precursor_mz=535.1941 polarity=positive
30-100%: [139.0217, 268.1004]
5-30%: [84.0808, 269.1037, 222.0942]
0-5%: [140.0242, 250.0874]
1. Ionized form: [2M+H]+
2. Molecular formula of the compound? C13H17NO3S
3. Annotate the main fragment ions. 268.1004 C13H18NO3S+; 139.0217 C7H7OS+; 84.0808 C5H10N+
4. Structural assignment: Cc1cc(C(=O)N2CCCCC2C(=O)O)sc1C
5. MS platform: Bruker timsTOF Pro 2
6. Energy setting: stepped 20/40/60 eV
7. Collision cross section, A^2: 222.8
